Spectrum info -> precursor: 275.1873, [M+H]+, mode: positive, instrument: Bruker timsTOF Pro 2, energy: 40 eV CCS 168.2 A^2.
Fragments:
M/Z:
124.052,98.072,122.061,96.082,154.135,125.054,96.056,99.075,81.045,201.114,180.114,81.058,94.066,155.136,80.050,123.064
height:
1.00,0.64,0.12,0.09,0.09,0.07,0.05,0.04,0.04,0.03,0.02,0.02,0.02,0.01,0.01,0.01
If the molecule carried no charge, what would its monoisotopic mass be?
274.1794
What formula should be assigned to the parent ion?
C15H23N4O+
What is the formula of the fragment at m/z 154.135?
C8H16N3+
The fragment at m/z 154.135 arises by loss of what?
C7H7NO
State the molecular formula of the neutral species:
C15H22N4O
What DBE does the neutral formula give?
7
Structure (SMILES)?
c1(NC(=O)c2[nH]c(C)cc2C)cc(C)n(C(C)CC)n1
